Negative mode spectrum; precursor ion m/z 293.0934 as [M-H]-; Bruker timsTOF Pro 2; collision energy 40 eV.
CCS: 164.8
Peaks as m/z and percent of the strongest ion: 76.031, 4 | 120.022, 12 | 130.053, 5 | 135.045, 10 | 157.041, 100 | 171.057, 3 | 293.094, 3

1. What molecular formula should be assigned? C17H14N2O3
2. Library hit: methyl 3-[(1H-indol-4-yl)carbamoyl]benzoate
3. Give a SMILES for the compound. COC(=O)c1cccc(C(=O)Nc2cccc3[nH]ccc23)c1
